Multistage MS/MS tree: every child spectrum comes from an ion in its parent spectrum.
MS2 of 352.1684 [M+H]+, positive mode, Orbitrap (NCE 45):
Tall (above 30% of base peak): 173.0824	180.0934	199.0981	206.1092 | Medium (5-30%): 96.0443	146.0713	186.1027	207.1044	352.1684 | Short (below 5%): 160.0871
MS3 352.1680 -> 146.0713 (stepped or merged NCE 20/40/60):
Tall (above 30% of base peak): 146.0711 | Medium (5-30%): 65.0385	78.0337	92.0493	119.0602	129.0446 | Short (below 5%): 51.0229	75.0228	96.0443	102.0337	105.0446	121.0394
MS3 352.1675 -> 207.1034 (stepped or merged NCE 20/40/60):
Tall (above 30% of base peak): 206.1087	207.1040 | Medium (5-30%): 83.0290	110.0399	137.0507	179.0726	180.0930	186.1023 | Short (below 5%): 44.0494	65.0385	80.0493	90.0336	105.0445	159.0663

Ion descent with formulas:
C18H19FN7+ -(C10H11FN4)-> C8H8N3+
C18H19FN7+ -(C8H7N3)-> C10H12FN4+
- Which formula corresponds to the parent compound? C18H18FN7
- Can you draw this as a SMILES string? Fc1c(C2CC2)ncnc1N1CCN(c2ncnc3cnccc23)CC1
